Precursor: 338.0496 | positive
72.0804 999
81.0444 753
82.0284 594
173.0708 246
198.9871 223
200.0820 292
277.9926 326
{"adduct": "[M+H]+", "formula": "C14H16BrN3O2", "fragments": "277.9926 C11H9BrN3O+; 200.0820 C11H10N3O+; 173.0708 C10H9N2O+; 81.0444 C4H5N2+; 72.0804 C4H10N+", "rdbe": "8", "groups": "alcohol, benzene ring, pyrimidine, aryl bromide", "smiles": "CC(O)CN(C)c1cc(Oc2ccccc2Br)ncn1", "instrument": "Orbitrap ID-X", "collision_energy": "60% (normalized)"}
